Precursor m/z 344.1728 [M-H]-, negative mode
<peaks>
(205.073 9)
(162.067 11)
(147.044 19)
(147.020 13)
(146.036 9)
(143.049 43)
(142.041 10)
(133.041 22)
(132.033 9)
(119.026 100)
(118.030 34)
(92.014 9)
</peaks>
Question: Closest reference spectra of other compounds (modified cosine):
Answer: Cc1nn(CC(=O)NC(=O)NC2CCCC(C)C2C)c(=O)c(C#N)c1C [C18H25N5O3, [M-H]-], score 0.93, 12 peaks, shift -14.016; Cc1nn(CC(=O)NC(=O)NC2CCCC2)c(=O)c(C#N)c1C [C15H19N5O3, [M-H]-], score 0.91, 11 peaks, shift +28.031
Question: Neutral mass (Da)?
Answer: 345.1801
Question: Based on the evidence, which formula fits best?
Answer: C17H23N5O3
Question: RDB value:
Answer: 9
Question: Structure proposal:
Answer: Cc1nn(CC(=O)NC(=O)NC2CCCCC2C)c(=O)c(C#N)c1C
Question: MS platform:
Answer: Bruker timsTOF Pro 2
Question: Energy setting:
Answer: 60 eV
Question: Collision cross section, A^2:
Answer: 192.6
